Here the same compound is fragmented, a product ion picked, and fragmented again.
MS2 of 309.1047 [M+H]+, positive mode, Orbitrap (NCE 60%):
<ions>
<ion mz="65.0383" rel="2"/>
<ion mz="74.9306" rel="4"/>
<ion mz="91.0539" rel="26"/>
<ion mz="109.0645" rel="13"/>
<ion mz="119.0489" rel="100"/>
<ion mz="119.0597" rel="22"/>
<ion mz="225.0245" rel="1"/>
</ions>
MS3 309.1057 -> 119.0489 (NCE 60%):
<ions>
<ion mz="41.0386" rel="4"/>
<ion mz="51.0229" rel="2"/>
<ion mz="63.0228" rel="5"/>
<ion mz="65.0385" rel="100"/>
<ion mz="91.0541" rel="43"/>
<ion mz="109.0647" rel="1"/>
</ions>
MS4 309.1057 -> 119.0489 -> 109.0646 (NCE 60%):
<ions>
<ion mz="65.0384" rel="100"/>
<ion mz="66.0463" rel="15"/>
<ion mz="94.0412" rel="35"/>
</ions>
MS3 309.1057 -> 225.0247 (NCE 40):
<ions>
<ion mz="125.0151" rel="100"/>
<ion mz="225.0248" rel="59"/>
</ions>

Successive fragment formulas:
C18H17N2OS+ -(C10H10N2S)-> C8H7O+
formula: C18H16N2OS
smiles: Cc1ccc(C(=O)Nc2ncc(Cc3ccccc3)s2)cc1
